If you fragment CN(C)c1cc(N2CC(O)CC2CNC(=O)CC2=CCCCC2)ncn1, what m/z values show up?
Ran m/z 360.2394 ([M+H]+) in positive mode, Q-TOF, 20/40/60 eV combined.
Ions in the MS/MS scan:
360.240(100) [C19H30N5O2+],
264.146(10) [C12H18N5O2+],
238.167(9) [C11H20N5O+],
221.140(49) [C11H17N4O+],
203.130(21) [C11H15N4+],
181.109(8) [C8H13N4O+],
163.098(7) [C8H11N4+],
151.098(5) [C7H11N4+],
139.098(7) [C6H11N4+],
123.081(7) [C8H11O+],
95.086(5) [C7H11+],
95.061(5) [C5H7N2+],
82.065(3) [C5H8N+]
CCS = 194.0
